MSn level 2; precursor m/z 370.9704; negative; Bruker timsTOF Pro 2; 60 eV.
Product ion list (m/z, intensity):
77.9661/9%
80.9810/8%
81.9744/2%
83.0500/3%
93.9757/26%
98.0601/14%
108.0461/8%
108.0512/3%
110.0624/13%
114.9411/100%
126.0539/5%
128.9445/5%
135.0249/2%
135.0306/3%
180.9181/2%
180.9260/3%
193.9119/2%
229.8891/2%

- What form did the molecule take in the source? [M-H]-
- Elemental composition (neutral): C11H14Cl2N2O4S2
- Unsaturation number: 5
- Groups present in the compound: amide; sulfonamide; thiophene; aryl chloride
- Annotation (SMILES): NC(=O)C1(CNS(=O)(=O)c2cc(Cl)sc2Cl)CCOCC1
